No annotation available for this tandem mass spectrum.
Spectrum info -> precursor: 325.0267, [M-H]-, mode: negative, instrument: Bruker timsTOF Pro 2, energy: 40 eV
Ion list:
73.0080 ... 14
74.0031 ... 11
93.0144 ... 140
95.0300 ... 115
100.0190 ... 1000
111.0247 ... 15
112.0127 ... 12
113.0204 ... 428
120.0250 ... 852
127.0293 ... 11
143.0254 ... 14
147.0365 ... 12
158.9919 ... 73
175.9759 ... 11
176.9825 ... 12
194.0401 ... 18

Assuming [M-H]-, subtracting the adduct gives 325.0267 + 1.0073 = 326.0340 Da for the neutral.
Formula: C14H9F3N2O2S, +0.9 ppm, RDBE 10 (one of 111 candidates at 10 ppm).
Fragments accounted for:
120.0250 C7H3FN-, loss of C7H5F2NO2S
113.0204 C6H3F2-, loss of C8H5FN2O2S
100.0190 C7H2N-, loss of C7H6F3NO2S
95.0300 C6H4F-, loss of C8H4F2N2O2S
93.0144 C6H2F-, loss of C8H6F2N2O2S
Assign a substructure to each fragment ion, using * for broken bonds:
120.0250 *c1cc(C#N)ccc1F
113.0204 *c1cc(F)ccc1F
100.0190 *c1ccc(C#N)cc1*
Output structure c1cc(F)c(S(=O)(=O)NCc2cc(C#N)ccc2F)cc1F, formula C14H9F3N2O2S.
